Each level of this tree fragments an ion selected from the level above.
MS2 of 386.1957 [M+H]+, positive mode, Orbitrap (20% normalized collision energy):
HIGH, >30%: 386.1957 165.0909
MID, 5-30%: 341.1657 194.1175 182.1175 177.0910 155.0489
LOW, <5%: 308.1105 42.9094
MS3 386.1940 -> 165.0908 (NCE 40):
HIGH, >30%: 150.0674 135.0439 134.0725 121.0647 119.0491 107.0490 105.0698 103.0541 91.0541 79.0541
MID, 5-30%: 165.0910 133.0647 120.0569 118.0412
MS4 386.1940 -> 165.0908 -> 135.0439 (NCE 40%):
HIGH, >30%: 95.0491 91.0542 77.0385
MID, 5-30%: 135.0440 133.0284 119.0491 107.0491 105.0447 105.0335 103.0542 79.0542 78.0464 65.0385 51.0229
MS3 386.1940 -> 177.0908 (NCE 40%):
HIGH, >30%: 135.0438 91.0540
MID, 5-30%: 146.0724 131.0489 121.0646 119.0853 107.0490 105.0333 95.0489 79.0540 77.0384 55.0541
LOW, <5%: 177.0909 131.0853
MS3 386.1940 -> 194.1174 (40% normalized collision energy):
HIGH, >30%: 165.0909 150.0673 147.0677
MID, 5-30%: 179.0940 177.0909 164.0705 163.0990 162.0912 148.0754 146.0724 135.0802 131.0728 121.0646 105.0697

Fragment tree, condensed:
C22H28NO5+ -(C12H15NO3)-> C10H13O2+ -(C2H6)-> C8H7O2+
C22H28NO5+ -(C11H15NO3)-> C11H13O2+
C22H28NO5+ -(C11H12O3)-> C11H16NO2+
{"formula": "C22H27NO5", "smiles": "COc1ccc(CCNC(=O)COc2cccc3c2OC(C)(C)C3)cc1OC"}
